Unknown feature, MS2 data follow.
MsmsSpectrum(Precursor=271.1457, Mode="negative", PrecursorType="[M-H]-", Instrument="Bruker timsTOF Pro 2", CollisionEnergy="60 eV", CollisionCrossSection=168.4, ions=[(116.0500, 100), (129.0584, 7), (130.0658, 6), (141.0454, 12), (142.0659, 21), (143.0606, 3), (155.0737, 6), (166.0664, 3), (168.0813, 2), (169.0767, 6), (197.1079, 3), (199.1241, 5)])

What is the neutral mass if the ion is [M-H]-? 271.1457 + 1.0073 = 272.1530 Da.
10 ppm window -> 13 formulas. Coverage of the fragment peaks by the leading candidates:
C9H20N8S -0.7 ppm, 65%
C7H22FN6O2P +1.4 ppm, 97%
C16H20N2O2 +1.8 ppm, 100%
C13H24ClF3 +4.1 ppm, 0%
C9H17FN8O +7.5 ppm, 91%
Fragments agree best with C16H20N2O2, which has 8 rings plus double bonds and a +1.8 ppm error.
Assign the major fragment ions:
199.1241 C13H15N2-, loss of C3H4O2
197.1079 C13H13N2-, loss of C3H6O2
169.0767 C11H9N2-, loss of C5H10O2
155.0737 C11H9N-, loss of C5H10NO2
142.0659 C10H8N-, loss of C6H11NO2
141.0454 C9H5N2-, loss of C7H14O2
130.0658 C9H8N-, loss of C7H11NO2
129.0584 C9H7N-, loss of C7H12NO2
116.0500 C8H6N-, loss of C8H13NO2
Putative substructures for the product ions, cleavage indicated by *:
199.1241 *N1CCCCC1c1cc2ccccc2[nH]1
197.1079 *N1CCCCC1c1cc2ccccc2[nH]1
155.0737 *CCC(*)c1cc2ccccc2[nH]1
142.0659 *CC(*)c1cc2ccccc2[nH]1
Final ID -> O=C(O)CCN1CCCCC1c1cc2ccccc2[nH]1 | C16H20N2O2
